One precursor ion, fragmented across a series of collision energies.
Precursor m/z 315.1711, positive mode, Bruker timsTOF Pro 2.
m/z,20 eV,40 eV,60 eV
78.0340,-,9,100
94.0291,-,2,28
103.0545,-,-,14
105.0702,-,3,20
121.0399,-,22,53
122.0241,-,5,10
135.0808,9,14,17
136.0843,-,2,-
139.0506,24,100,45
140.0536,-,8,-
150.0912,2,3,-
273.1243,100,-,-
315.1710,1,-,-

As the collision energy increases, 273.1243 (C15H17N2O3+) gives way to 78.0340 (C5H4N+) as the dominant ion.
- Which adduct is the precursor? [M+H]+
- Fragment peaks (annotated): 273.1243 C15H17N2O3+, 139.0506 C6H7N2O2+, 135.0808 C9H11O+, 121.0399 C6H5N2O+, 105.0702 C8H9+, 103.0545 C8H7+, 94.0291 C5H4NO+, 78.0340 C5H4N+
- Elemental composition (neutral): C18H22N2O3
- Tentative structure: COc1ccc(C(C)NC(=O)c2ccc(OC(C)C)nc2)cc1
- Compound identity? N-[1-(4-methoxyphenyl)ethyl]-6-(propan-2-yloxy)pyridine-3-carboxamide
